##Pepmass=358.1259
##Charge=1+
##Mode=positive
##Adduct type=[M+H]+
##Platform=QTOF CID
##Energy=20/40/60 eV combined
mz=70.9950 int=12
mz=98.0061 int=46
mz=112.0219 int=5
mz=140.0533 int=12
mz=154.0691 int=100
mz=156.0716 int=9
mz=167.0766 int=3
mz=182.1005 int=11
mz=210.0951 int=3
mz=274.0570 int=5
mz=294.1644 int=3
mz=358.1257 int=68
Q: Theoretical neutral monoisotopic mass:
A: 357.1181
Q: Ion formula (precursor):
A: C15H24N3O3S2+
Q: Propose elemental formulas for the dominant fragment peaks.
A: 154.0691 C8H12NS+, 140.0533 C7H10NS+, 98.0061 C4H4NS+, 70.9950 C3H3S+
Q: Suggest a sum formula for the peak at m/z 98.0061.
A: C4H4NS+
Q: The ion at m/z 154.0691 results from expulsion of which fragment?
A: C7H12N2O3S
Q: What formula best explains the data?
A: C15H23N3O3S2
Q: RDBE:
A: 6
Q: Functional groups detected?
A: thiazole
Q: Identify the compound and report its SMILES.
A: CC(C)(C)c1nc(CS(=O)(=O)C(C)c2nc(C(C)C)no2)cs1
Q: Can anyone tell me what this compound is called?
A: 5-{1-[(2-tert-butyl-1,3-thiazol-4-yl)methanesulfonyl]ethyl}-3-(propan-2-yl)-1,2,4-oxadiazole
